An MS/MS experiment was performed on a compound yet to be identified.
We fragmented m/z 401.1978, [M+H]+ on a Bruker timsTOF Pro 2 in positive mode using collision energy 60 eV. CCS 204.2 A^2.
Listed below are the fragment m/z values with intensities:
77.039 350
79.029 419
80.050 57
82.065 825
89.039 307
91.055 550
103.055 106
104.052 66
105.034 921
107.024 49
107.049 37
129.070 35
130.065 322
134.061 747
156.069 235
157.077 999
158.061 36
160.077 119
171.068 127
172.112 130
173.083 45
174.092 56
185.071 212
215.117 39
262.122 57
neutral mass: 400.1899
fragments: 157.077 C10H9N2+; 105.034 C7H5O+; 82.065 C5H8N+
formula: C24H24N4O2
smiles: Cc1cccc2nc(C3CCN(C(=O)c4ccc(Cn5cccn5)cc4)CC3)oc12
